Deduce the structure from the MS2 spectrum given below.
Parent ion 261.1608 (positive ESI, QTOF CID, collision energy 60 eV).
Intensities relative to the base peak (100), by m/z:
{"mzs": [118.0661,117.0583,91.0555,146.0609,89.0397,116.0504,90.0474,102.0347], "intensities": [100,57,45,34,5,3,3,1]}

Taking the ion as [M+H]+, the neutral mass is 261.1608 - 1.0073 = 260.1535 Da.
Candidates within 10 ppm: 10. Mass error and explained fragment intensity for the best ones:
C8H20N8S +1.4 ppm, 1%
C15H20N2O2 +4.0 ppm, 80%
C10H18F2N6 -9.9 ppm, 24%
C8H17FN8O +9.9 ppm, 38%
Consensus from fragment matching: C15H20N2O2 (+4.0 ppm error, RDBE 7).
Interpretation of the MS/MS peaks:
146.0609 C9H8NO+, loss of C6H13NO
118.0661 C8H8N+, loss of C7H13NO2
117.0583 C8H7N+, loss of C7H14NO2
116.0504 C8H6N+, loss of C7H15NO2
91.0555 C7H7+, loss of C8H14N2O2; benzyl/tropylium
89.0397 C7H5+, loss of C8H16N2O2
Suggested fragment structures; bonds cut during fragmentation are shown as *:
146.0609 *C(=O)c1ccc2c(c1)CCN2
118.0661 *c1ccc2c(c1)CCN2
117.0583 *c1ccc2c(c1)CCN2
116.0504 *c1ccc2c(c1)CCN2
The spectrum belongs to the C15H20N2O2 compound N1(C(=O)c2ccc3c(c2)CCN3)CCCC1COC.
